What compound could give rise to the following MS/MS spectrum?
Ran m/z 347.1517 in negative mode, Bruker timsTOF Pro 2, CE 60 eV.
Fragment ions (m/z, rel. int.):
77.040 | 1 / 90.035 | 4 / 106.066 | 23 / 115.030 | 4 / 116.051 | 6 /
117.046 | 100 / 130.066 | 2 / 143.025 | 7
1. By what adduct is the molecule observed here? [M-H]-
2. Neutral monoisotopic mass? 348.1586
3. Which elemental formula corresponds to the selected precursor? C20H19N4O2-
4. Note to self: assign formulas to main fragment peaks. 143.025 C8H3N2O-; 117.046 C7H5N2-; 116.051 C8H6N-; 115.030 C7H3N2-; 106.066 C7H8N-; 90.035 C6H4N-
5. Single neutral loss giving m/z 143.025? C12H16N2O
6. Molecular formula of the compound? C20H20N4O2
7. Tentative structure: CC1CN(C)c2ccccc2CN1C(=O)C(=O)Nc1ccc(C#N)cc1
